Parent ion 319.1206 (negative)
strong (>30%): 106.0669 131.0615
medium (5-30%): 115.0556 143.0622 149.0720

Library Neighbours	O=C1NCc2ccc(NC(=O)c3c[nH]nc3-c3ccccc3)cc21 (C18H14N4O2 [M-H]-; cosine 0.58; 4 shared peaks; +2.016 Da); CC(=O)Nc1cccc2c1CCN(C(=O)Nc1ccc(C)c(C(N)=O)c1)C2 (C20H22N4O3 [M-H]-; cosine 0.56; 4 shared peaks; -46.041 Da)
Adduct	[M-H]-
Neutral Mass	320.1273
Formula	C18H16N4O2
Smiles	C(=O)(Nc1ccc(C(N)=O)c(C)c1)c1c[nH]nc1-c1ccccc1
Name	N-(4-carbamoyl-3-methylphenyl)-3-phenyl-1H-pyrazole-4-carboxamide
Instrument	Bruker timsTOF Pro 2
Collision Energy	60 eV
Ccs	182.3
